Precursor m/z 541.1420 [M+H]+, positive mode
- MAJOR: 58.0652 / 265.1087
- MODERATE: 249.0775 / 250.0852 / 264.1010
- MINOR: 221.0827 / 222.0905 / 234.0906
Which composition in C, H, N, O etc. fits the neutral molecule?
C25H25ClN6O4S
Top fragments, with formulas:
265.1087 C15H13N4O+; 249.0775 C14H9N4O+; 58.0652 C3H8N+
Chemical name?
Pilaralisib
In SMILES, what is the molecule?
c1cccc2nc(NS(=O)(=O)c3cccc(NC(=O)C(C)(C)N)c3)c(Nc3cc(OC)ccc3Cl)nc12
Instrument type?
Orbitrap ID-X
CE:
60% (normalized)
